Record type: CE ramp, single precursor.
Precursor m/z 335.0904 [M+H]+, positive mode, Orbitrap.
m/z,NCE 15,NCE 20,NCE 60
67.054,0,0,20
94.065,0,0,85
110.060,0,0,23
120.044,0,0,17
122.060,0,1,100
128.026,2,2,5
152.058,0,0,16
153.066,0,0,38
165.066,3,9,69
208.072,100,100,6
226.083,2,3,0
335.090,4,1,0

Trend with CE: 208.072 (C9H10N3O3+) dominant early, 122.060 (C7H8NO+) dominant late.
{"fragments": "208.072 C9H10N3O3+; 165.066 C8H9N2O2+; 153.066 C7H9N2O2+; 122.060 C7H8NO+; 120.044 C7H6NO+; 94.065 C6H8N+", "formula": "C15H15ClN4O3", "smiles": "O=C(Nc1ccccc1Cl)N1CCC(c2cc(=O)[nH]c(=O)[nH]2)C1"}
